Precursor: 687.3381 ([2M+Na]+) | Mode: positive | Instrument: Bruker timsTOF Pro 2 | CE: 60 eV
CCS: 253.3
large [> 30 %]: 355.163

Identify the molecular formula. C18H24N2O4.
